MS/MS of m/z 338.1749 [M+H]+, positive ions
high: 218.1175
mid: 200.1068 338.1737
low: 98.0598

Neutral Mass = 337.1678
Formula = C21H23NO3
Precursor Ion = C21H24NO3+
Smiles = CN1C(CC(=O)c2ccccc2)CC(O)C1CC(=O)c1ccccc1
Instrument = Orbitrap ID-X
Collision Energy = 15% (normalized)
